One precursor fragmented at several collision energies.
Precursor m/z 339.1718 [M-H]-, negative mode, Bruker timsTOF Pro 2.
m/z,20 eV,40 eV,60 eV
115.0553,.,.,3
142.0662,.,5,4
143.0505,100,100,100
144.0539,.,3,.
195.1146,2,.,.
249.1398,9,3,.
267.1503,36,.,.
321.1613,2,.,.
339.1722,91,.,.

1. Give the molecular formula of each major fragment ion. 267.1503 C17H19N2O-, 143.0505 C10H7O-
2. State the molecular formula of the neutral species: C20H24N2O3
3. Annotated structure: CC(Oc1cccc2ccccc12)C(=O)NC1CCCC(C(N)=O)C1
